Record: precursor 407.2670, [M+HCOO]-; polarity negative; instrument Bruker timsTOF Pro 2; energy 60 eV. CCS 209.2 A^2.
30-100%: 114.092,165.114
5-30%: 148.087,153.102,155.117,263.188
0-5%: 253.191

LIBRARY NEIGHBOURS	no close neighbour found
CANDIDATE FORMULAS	C20H34N4O2 (+1.7 ppm), C15H35ClN8 (+4.1 ppm), C13H31FN10O (+6.0 ppm), C17H38N4O2S (-7.6 ppm), C16H30N10 (+9.1 ppm); 15 CHNOPSFCl formulas within 10 ppm
FORMULA	C20H34N4O2
PRECURSOR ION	C21H35N4O4-
SMILES	Cn1cc(C2CN(C(=O)CC(C)(C)C)CC2NC(=O)CC(C)(C)C)cn1
